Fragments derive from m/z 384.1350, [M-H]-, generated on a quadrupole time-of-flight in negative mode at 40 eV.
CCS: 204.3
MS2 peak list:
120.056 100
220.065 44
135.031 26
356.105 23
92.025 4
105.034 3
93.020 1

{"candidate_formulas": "C18H20ClN7O (+1.3 ppm), C18H22F3N3OS (-3.4 ppm), C12H21F2N5O7 (+3.6 ppm), C19H15N9O (+6.0 ppm), C15H28FNO5S2 (+7.7 ppm); 109 CHNOPSFCl formulas within 10 ppm", "formula": "C18H20ClN7O", "smiles": "CCCc1nc(C(=O)NC2(c3nnc[nH]3)CCC2)nn1-c1ccccc1Cl"}
